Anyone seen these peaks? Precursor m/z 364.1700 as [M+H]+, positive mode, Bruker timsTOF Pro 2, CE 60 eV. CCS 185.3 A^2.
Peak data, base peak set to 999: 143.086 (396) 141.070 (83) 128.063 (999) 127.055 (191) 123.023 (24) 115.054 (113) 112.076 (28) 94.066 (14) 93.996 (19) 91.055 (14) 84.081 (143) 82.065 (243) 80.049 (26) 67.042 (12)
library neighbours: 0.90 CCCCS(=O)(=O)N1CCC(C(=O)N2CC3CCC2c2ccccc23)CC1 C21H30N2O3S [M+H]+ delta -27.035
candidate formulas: C18H23ClFN5 (+0.3 ppm), C9H27FN7O3PS (+2.6 ppm), C18H25N3O3S (+2.9 ppm), C11H22FN9O2S (+7.2 ppm); 62 CHNOPSFCl formulas within 10 ppm
formula: C18H25N3O3S
fragments: 143.086 C11H11+; 128.063 C10H8+; 127.055 C10H7+; 84.081 C5H10N+; 82.065 C5H8N+
smiles: CNS(=O)(=O)N1CCC(C(=O)N2CC3CCC2c2ccccc23)CC1
name: 4-[(1S,8S)-9-azatricyclo[6.2.2.0,2,7]dodeca-2,4,6-triene-9-carbonyl]-N-methylpiperidine-1-sulfonamide
